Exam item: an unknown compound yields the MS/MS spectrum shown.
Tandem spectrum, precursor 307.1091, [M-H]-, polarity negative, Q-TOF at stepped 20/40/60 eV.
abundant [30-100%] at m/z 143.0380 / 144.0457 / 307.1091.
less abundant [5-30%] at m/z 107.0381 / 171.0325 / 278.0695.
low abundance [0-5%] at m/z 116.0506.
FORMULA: C18H16N2O3
SMILES: CCOc1ccc(NC(=O)c2c[nH]c(=O)c3ccccc23)cc1
NAME: N-(4-ethoxyphenyl)-1-oxo-1,2-dihydroisoquinoline-4-carboxamide
